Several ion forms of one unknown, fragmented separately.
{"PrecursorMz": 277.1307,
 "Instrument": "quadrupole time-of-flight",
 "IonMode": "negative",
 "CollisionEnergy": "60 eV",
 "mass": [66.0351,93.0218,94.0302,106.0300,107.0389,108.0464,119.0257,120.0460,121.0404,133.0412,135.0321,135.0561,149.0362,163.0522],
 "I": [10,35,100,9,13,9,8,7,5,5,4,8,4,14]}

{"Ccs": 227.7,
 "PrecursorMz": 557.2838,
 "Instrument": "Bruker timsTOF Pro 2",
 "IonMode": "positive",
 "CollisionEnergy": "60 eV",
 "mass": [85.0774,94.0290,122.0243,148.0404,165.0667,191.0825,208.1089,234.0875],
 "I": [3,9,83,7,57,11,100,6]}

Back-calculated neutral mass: 278.1380 from 277.1307 as [M-H]-; 278.1383 from 557.2838 as [2M+H]+.
formula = C13H18N4O3
fragments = from the [M-H]- precursor, 163.0522 C8H7N2O2-, 108.0464 C6H6NO-, 106.0300 C6H4NO-, 94.0302 C5H4NO-, 66.0351 C4H4N-
smiles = CCNC(=O)N1CCN(C(=O)c2cc[nH]c(=O)c2)CC1
